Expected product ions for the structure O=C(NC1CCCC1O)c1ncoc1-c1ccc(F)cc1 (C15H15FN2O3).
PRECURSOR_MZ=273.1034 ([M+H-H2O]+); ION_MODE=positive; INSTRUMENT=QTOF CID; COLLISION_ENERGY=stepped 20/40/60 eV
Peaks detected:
75.022	3 C6H3+
95.029	24 C6H4F+
107.029	22
123.024	39
134.040	71 C8H5FN+
162.035	26 C9H5FNO+
190.031	100 C10H5FNO2+
207.056	5 C13H7N2O+
273.104	34 C15H14FN2O2+
Collision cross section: 158.9
